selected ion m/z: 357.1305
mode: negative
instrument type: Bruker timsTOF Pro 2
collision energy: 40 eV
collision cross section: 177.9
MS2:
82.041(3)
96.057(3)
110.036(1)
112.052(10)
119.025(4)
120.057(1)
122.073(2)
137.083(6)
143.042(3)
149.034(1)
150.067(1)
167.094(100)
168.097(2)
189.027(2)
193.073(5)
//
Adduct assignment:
[M-H]-
Formula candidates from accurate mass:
C11H27ClN6OS2 (+0.4 ppm), C14H17F3N6O2 (+3.5 ppm), C19H20ClFN4 (+4.8 ppm), C27H18O (+5.6 ppm); 89 CHNOPSFCl formulas within 10 ppm
Which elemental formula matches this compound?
C14H17F3N6O2
Write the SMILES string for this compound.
Cc1n[nH]c(C2OCCC2NC(=O)Cn2nc(C(F)(F)F)cc2C)n1
